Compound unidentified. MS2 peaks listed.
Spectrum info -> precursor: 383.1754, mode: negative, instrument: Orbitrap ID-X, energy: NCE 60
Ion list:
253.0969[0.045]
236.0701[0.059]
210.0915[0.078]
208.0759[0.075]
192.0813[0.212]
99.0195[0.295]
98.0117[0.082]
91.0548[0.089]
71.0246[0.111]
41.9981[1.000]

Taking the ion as [M-H]-, the neutral mass is 383.1754 + 1.0073 = 384.1827 Da.
Tolerance 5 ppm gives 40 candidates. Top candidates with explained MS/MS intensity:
C11H29N8O3PS +1.5 ppm, 95%
C10H25FN10O3S +2.8 ppm, 91%
C25H24N2O2 -2.9 ppm, 100%
C16H26FN6O2P -3.2 ppm, 98%
C12H23F3N8O3 -4.8 ppm, 100%
Equal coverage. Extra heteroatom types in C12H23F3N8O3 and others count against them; C25H24N2O2 stands (-2.9 ppm, RDBE 15).
Which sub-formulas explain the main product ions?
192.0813 C14H10N-, loss of C11H13NO2
99.0195 C3H3N2O2-, loss of C22H20
91.0548 C7H7-, loss of C18H16N2O2
71.0246 C2H3N2O-, loss of C23H20O
41.9981 CNO-, loss of C24H23NO; cyanate
The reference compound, c1(-c2ccccc2)ccc(C(=O)NCC(=O)NC2CCCc3ccccc32)cc1, has the formula C25H24N2O2.
